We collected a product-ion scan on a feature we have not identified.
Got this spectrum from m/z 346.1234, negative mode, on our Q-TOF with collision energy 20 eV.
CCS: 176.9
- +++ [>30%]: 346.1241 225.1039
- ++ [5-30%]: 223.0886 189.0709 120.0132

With [M-H]- as the ion type, we get M = 346.1234 + 1.0073 = 347.1307.
70 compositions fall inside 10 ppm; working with C17H21N3O3S (+0.9 ppm; RDBE 9).
Taking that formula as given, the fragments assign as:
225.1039 C14H13N2O-, loss of C3H7NO2S
120.0132 C3H6NO2S-, loss of C14H14N2O
These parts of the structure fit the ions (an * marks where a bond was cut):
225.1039 *C1CCN(Cc2cc3ccccc3[nH]c2=O)C1
120.0132 *S(=O)(=O)NC1CC1
The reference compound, N(C1CC1)S(=O)(=O)C1CCN(Cc2cc3ccccc3[nH]c2=O)C1, has the formula C17H21N3O3S.
